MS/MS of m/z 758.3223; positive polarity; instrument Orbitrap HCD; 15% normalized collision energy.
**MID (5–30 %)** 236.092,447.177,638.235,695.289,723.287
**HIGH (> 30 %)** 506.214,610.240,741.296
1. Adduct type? [M+NH4]+
2. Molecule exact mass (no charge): 740.2914
3. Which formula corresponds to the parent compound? C37H48N4O8S2
4. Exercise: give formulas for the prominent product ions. 741.296 C37H49N4O8S2+, 610.240 C32H40N3O5S2+, 506.214 C25H36N3O4S2+
5. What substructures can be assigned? carboxylic acid, amide, phenol, aniline nitrogen, sulfonamide, thioether, benzene ring
6. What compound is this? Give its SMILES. S1(=O)(=O)NC(CCCC)(CCCC)CN(c2ccccc2)c2cc(SC)c(OCC(=O)NC(C(=O)NC(CC)C(=O)O)c3ccc(O)cc3)cc21
7. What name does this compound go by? Odevixibat
